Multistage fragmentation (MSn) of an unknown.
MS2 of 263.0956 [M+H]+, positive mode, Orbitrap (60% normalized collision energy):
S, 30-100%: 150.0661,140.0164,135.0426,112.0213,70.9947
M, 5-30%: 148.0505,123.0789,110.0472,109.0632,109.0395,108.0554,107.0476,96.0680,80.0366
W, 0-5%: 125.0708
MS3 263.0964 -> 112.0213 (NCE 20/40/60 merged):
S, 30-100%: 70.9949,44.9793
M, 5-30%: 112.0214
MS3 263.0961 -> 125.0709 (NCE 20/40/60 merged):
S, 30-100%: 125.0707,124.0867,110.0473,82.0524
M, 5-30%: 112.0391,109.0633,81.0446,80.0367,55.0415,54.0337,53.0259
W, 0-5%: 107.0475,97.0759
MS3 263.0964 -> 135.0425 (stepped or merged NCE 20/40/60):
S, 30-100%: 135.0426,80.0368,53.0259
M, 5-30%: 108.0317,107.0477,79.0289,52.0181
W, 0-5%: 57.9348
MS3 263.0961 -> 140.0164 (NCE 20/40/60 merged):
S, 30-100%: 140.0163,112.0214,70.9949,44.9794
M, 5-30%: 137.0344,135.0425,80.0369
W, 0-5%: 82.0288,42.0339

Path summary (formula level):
C12H15N4OS+ -(C7H9N3O)-> C5H6NS+
C12H15N4OS+ -(C6H10NS)-> C6H5N3O+
C12H15N4OS+ -(C6H9N3)-> C6H6NOS+
1. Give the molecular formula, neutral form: C12H14N4OS
2. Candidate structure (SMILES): CNc1ccc(NC(=O)c2sc(C)nc2C)cn1
